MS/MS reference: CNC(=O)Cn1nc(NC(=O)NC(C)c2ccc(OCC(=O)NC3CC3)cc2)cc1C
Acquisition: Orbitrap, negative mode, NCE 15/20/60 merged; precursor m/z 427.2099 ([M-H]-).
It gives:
- up to 5%: 137.0242	93.0340 [C6H5O-]
- 5 to 30%: 108.0562 [C5H6N3-]	427.2134	110.0717 [C5H8N3-]	259.1093	193.0729 [C8H9N4O2-]
- over 30%: 167.0935 [C7H11N4O-]	41.9981 [CNO-]	95.0483 [C4H5N3-]
